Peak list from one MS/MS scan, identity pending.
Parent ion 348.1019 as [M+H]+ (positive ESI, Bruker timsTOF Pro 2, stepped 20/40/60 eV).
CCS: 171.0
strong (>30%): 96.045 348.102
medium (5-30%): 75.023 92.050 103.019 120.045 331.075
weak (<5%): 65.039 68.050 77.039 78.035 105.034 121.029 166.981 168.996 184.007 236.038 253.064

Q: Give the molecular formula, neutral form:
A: C16H17N3O4S
Q: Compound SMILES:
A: NC(=O)c1cccc(S(=O)(=O)N2CCC(Oc3cccnc3)C2)c1
